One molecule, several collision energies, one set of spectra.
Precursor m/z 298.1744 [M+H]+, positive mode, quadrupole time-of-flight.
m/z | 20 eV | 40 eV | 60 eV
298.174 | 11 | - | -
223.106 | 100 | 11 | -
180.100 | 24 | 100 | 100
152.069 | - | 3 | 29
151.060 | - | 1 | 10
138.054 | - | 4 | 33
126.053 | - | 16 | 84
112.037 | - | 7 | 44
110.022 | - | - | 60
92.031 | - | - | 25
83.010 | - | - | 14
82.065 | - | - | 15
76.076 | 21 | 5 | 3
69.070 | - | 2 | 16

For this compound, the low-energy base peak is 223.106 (C9H14F3N2O+) and the high-energy base peak is 180.100 (C8H13F3N+).
1. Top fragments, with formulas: 223.106 C9H14F3N2O+, 180.100 C8H13F3N+, 152.069 C6H9F3N+, 151.060 C6H8F3N+, 138.054 C5H7F3N+, 126.053 C4H7F3N+, 112.037 C3H5F3N+, 110.022 C3H3F3N+
2. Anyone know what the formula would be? C12H22F3N3O2
3. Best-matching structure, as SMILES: CC(CO)NC(=O)NCC1CCN(CC(F)(F)F)CC1
